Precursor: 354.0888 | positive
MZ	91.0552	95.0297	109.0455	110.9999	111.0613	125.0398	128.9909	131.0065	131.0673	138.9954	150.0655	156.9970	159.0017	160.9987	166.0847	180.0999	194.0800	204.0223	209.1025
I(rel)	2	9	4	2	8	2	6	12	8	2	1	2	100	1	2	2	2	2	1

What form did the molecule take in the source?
[M+H]+
What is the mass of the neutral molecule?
353.0806
Formula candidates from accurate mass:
C11H17F5NO4P (0.0 ppm), C15H16ClF4NO2 (+2.7 ppm), C14H21Cl2NO5 (+5.2 ppm), C14H16FN5OS2 (+9.9 ppm); 107 CHNOPSFCl formulas within 10 ppm
Write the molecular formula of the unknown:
C15H16ClF4NO2
Suggested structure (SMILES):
Fc1ccc(OCC(=O)NC2CCCC(C(F)(F)F)C2)c(Cl)c1
Proposed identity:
2-(2-chloro-4-fluorophenoxy)-N-[3-(trifluoromethyl)cyclohexyl]acetamide
MS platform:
Bruker timsTOF Pro 2
Energy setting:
40 eV
Collision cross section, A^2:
177.2
